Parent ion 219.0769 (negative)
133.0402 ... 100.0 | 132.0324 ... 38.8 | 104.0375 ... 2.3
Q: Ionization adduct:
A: [M-H]-
Q: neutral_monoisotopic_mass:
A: 220.0848
Q: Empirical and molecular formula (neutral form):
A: C11H12N2O3
Q: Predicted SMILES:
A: O=C(O)CCCNc1nc2ccccc2o1
Q: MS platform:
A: Orbitrap ID-X
Q: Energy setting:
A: 60% (normalized)
